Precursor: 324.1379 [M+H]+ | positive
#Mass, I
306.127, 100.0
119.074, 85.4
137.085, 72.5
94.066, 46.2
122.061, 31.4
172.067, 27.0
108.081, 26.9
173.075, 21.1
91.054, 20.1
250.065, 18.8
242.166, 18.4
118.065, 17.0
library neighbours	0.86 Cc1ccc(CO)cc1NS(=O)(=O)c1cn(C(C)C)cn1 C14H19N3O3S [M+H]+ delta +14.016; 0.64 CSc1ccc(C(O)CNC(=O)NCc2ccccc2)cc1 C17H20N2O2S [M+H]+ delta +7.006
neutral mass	323.1304
formula	C15H21N3O3S
precursor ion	C15H22N3O3S+
fragments	306.127 C15H20N3O2S+, 250.065 C11H12N3O2S+, 137.085 C8H11NO+, 122.061 C7H8NO+, 119.074 C8H9N+, 108.081 C7H10N+, 94.066 C6H8N+, 91.054 C7H7+
diagnostic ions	91.054 = benzyl/tropylium
smiles	CCC(C)n1cnc(S(=O)(=O)Nc2cc(CO)ccc2C)c1
instrument	Bruker timsTOF Pro 2
collision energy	stepped 20/40/60 eV
ccs	171.8
